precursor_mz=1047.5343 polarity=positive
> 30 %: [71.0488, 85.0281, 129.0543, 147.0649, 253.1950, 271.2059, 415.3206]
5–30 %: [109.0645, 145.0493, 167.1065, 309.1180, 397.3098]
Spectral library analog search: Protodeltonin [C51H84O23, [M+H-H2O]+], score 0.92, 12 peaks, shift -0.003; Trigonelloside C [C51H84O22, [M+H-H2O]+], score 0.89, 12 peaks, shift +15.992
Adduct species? [M+H-H2O]+
Assigned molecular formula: C51H84O23
MS2 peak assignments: 147.0649 C6H11O4+, 145.0493 C6H9O4+, 129.0543 C6H9O3+, 85.0281 C4H5O2+, 71.0488 C4H7O+
Natural-product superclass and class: Terpenoids > Steroids
Identify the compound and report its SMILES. CC(CCC1(O)OC2CC3C4CC=C5CC(OC6OC(CO)C(O)C(OC7OC(CO)C(O)C(O)C7O)C6OC6OC(C)C(O)C(O)C6O)CCC5(C)C4CCC3(C)C2C1C)COC1OC(CO)C(O)C(O)C1O
What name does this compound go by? Protogracillin
Which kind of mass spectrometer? Orbitrap ID-X
Collision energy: stepped or merged NCE 20/30/60
